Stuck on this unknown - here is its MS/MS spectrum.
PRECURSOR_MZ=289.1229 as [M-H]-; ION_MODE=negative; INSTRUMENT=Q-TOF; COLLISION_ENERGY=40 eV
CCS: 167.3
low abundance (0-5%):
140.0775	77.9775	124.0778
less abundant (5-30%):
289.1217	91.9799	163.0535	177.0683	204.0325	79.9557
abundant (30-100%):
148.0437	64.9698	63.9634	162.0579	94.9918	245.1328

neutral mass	290.1300
precursor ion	C12H21N2O4S-
fragments	245.1328 C11H21N2O2S-; 163.0535 C5H11N2O2S-; 162.0579 C6H12NO2S-; 148.0437 C5H10NO2S-; 94.9918 H3N2O2S-; 91.9799 CH2NO2S-; 64.9698 HO2S-; 63.9634 O2S-
neutral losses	CO2 (carbon dioxide) to 245.1328
formula	C12H22N2O4S
rdbe	3
groups	carboxylic acid; sulfonamide; piperidine; pyrrolidine
smiles	CC1CN(S(=O)(=O)N2CCCC2C)CCC1C(=O)O
name	3-methyl-1-[(2-methylpyrrolidin-1-yl)sulfonyl]piperidine-4-carboxylic acid
